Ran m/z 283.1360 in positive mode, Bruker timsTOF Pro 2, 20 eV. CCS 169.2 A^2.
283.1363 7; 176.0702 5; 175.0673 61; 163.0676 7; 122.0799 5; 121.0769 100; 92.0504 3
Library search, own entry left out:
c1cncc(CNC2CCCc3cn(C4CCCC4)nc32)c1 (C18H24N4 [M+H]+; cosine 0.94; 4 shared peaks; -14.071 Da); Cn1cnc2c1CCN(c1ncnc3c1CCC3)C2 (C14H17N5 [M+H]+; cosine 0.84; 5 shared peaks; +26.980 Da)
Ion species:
[M+H]+
Formula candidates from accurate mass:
C16H15FN4 (+2.3 ppm), C12H20F2O5 (+3.0 ppm), C12H23FO4S (-4.9 ppm), C11H21F2N2O2P (-7.6 ppm), C13H21F3OS (+7.8 ppm); 21 CHNOPSFCl formulas within 10 ppm
Determine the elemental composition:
C16H15FN4
Proposed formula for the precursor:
C16H16FN4+
Predicted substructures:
benzene ring; pyridine; pyrazole; aryl fluoride
Predicted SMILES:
c1cc(-n2cc(CNc3ncccc3C)cn2)ccc1F
Library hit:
N-{[1-(4-fluorophenyl)-1H-pyrazol-4-yl]methyl}-3-methylpyridin-2-amine
